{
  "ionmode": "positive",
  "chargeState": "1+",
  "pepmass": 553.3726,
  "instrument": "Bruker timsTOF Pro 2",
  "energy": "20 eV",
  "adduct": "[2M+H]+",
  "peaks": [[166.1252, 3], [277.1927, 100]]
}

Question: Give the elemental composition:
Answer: C16H24N2O2
Question: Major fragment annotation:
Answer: 277.1927 C16H25N2O2+
Question: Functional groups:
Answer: amide; primary amine; benzene ring
Question: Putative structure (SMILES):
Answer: CCOc1ccccc1CN(C)C(=O)C1CCCC1N
